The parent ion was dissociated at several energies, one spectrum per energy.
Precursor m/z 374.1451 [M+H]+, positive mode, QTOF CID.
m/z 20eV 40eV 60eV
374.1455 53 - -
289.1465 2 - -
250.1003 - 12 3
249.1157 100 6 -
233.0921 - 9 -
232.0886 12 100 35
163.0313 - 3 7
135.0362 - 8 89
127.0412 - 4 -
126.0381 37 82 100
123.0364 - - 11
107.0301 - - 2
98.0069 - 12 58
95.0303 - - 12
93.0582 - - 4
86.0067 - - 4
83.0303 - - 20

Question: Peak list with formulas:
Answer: 249.1157 C12H14FN4O+, 232.0886 C12H11FN3O+, 95.0303 C6H4F+
Question: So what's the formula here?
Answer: C18H20FN5OS
Question: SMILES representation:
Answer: CCCc1nc(C(=O)NC(CC)c2nccs2)nn1-c1ccccc1F
